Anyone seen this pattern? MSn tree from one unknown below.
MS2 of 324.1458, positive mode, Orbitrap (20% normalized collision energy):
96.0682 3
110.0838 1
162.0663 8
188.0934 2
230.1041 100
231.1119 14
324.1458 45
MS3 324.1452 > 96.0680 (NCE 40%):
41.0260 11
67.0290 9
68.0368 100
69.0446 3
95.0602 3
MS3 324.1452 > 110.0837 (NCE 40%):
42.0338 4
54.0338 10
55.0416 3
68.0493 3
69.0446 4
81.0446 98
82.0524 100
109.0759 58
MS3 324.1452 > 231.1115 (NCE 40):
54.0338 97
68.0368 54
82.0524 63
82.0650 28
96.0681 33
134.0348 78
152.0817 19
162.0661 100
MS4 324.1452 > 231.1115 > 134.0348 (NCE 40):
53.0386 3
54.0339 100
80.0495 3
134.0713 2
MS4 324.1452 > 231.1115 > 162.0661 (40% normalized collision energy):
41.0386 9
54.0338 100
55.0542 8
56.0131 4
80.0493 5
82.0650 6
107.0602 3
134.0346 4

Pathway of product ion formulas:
C17H18N5O2+ -(C12H10N3O2)-> C5H8N2+
C17H18N5O2+ -(C11H8N3O2)-> C6H10N2+
C17H18N5O2+ -(C6H5O)-> C11H13N5O+ -(C5H9N2)-> C6H4N3O+
C17H18N5O2+ -(C6H5O)-> C11H13N5O+ -(C3H5N2)-> C8H8N3O+
Name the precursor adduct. [M+H]+. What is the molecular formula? C17H17N5O2. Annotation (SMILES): N#Cc1nc(COc2ccccc2)oc1NCCCn1ccnc1.
